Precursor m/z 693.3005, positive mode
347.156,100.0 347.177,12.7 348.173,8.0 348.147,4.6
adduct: [2M+H]+
formula: C17H22N4O2S
instrument: Bruker timsTOF Pro 2
collision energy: 20 eV
ccs: 280.7
